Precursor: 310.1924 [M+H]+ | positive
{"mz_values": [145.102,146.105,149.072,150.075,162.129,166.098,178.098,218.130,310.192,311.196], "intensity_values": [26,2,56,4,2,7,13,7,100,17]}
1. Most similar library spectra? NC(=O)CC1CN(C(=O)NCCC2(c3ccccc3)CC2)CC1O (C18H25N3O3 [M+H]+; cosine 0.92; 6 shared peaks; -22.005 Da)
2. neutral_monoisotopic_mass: 309.1841
3. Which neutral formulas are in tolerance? C16H24FN3O2 (-0.4 ppm), C19H23N3O (+3.3 ppm), C14H29FNO3P (-5.8 ppm); 14 CHNOPSFCl formulas within 10 ppm
4. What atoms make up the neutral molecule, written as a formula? C19H23N3O
5. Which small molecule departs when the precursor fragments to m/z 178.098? C10H12
6. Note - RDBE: 10
7. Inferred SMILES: Cc1ccccc1C1CCCN1C(=O)c1[nH]nc2c1CCCC2
8. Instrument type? Bruker timsTOF Pro 2
9. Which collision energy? 20 eV
10. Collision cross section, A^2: 176.1
